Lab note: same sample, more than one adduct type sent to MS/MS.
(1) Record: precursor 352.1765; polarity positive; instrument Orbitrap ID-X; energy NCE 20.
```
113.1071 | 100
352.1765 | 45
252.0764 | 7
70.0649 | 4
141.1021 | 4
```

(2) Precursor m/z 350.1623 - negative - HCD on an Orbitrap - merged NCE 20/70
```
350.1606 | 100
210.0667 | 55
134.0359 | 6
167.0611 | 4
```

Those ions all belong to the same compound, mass 351.1692 from 352.1765 as [M+H]+; 351.1696 from 350.1623 as [M-H]-.
What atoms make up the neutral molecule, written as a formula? C19H21N5O2. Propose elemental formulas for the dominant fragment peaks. from the [M+H]+ precursor, 252.0764 C14H10N3O2+; 141.1021 C7H13N2O+; 113.1071 C6H13N2+; 70.0649 C4H8N+. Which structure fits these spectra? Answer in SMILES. CN1CCN(CC(=O)N2c3ccccc3C(=O)Nc3cccnc32)CC1. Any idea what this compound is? pirenzepine.
